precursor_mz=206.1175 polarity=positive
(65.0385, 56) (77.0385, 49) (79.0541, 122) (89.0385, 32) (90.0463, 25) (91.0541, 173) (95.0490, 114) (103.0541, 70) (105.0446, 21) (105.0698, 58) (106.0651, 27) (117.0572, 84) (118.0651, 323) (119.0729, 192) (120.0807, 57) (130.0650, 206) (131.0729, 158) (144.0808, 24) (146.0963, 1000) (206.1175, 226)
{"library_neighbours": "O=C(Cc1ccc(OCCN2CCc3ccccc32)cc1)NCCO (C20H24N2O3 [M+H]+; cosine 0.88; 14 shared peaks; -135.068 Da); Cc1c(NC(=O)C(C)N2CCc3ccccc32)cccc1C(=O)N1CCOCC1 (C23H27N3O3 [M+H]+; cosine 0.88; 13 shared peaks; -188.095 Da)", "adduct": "[M+H]+", "neutral_mass": "205.1103", "candidate_formulas": "C12H15NO2 (-0.3 ppm), C5H15N7S (-3.6 ppm), C7H16ClN5 (+3.9 ppm)", "formula": "C12H15NO2", "precursor_ion": "C12H16NO2+", "smiles": "CC(CC(=O)O)N1CCc2ccccc21", "instrument": "Orbitrap ID-X, MSn scans merged into one pseudo-MS2", "collision_energy": "merged NCE 20/30/40/60"}
